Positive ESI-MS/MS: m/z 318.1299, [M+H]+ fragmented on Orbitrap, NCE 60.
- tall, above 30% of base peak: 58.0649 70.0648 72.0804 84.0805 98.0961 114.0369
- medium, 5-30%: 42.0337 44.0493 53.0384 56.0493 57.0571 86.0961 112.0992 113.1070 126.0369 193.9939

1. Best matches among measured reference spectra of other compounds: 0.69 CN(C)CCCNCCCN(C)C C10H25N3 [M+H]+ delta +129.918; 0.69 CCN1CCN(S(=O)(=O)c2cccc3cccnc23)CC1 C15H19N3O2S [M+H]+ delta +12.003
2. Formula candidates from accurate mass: C13H23N3O2S2 (-1.7 ppm), C13H18ClF2N5 (+2.3 ppm), C9H20FN3O8 (-2.6 ppm); 25 CHNOPSFCl formulas within 5 ppm
3. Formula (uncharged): C13H23N3O2S2
4. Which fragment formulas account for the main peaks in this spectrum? 72.0804 C4H10N+, 70.0648 C4H8N+, 58.0649 C3H8N+
5. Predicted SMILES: CCC1CN(C)CCCN1S(=O)(=O)c1nc(C)c(C)s1
